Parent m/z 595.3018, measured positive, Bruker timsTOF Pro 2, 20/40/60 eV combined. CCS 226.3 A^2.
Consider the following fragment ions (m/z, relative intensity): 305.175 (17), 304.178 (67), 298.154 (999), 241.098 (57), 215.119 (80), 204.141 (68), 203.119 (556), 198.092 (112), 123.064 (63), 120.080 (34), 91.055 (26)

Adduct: [2M+H]+
Formula: C17H19N3O2
Groups: urea; benzene ring; pyridine
Smiles: O=C(NCc1ccc(Cn2ccccc2=O)cc1)NC1CC1
